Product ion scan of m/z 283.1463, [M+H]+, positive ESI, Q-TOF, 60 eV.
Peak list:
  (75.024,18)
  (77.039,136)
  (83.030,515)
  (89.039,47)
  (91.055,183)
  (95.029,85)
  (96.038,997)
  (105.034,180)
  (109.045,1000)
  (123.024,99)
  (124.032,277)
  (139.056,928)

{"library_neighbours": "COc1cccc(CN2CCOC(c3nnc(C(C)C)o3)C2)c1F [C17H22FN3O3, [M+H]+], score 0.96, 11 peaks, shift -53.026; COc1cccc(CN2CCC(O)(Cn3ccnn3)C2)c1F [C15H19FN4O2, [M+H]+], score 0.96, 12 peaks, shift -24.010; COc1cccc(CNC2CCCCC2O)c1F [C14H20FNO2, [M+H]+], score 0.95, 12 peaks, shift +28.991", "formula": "C14H19FN2O3", "fragments": "139.056 C8H8FO+, 109.045 C7H6F+, 96.038 C6H5F+", "groups": "amide; methoxy; tertiary amine; benzene ring; morpholine; aryl fluoride", "smiles": "COc1cccc(CN2CCOC(C)C2C(N)=O)c1F", "name": "(2R,3S)-4-[(2-fluoro-3-methoxyphenyl)methyl]-2-methylmorpholine-3-carboxamide"}
